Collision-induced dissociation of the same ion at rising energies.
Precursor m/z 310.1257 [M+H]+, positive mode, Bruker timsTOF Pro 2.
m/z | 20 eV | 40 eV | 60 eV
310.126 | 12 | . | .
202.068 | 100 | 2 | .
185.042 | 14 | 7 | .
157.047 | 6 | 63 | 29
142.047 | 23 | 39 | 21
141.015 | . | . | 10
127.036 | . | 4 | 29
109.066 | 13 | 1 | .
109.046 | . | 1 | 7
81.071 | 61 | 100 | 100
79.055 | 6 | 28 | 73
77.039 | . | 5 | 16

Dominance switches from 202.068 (C9H10F2NO2+) to 81.071 (C6H9+) across the collision energy range.
fragments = 202.068 C9H10F2NO2+; 185.042 C9H7F2O2+; 157.047 C8H7F2O+; 142.047 C7H6F2N+; 127.036 C7H5F2+; 81.071 C6H9+
formula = C16H17F2NO3
smiles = c1c(F)ccc(F)c1C(NC(=O)C1CC=CCC1)C(=O)OC
